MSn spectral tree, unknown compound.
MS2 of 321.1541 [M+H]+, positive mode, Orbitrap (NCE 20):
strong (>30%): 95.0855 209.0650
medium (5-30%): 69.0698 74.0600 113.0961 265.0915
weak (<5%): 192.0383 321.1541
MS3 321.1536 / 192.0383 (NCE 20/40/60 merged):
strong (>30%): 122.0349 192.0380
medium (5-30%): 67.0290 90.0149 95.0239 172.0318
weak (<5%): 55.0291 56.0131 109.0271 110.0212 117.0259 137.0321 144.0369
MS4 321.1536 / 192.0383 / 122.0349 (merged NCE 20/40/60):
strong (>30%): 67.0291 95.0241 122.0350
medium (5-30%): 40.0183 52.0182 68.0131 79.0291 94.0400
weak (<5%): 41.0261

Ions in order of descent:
C13H20F3N4O2+, minus C7H15NO gives C6H5F3N3O+, minus CHF3 gives C5H4N3O+
Which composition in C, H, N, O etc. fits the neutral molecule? C13H19F3N4O2. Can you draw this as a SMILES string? C1(C)(C)CC(NC(=O)Nc2cnn(CC(F)(F)F)c2)CCO1.
